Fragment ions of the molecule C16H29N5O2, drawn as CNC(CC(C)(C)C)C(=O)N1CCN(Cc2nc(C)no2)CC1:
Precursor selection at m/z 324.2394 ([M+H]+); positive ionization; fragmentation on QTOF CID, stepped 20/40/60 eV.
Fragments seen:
Ion m/z            RelativeIntensity
-------------------------------------
114.128            100
324.240            23
99.092             8
183.125            7
CCS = 184.5
